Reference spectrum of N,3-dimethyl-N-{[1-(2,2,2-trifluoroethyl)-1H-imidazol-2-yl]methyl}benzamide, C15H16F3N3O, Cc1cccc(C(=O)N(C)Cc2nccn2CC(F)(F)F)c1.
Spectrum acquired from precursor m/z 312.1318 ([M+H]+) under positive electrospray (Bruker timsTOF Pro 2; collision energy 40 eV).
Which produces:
91.0545	62
119.0496	100
163.0484	40
Ion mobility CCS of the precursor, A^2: 169.2
